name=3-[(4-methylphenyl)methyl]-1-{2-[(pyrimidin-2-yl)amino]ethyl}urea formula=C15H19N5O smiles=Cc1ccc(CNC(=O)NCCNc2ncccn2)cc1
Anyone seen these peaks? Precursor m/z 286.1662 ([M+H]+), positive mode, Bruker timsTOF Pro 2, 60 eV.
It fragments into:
strong (>30%): 80.050 95.061 96.056 [C4H6N3+] 105.071 [C8H9+] 122.072 [C6H8N3+]
medium (5-30%): 77.039 [C6H5+] 78.034 79.030 [C4H3N2+] 79.055 [C6H7+] 81.045 [C4H5N2+] 103.055 [C8H7+] 120.057 [C6H6N3+] 130.065 [C9H8N+] 156.070 [C10H8N2+]
weak (<5%): 68.050 69.045 [C3H5N2+] 155.060
CCS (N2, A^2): 169.8
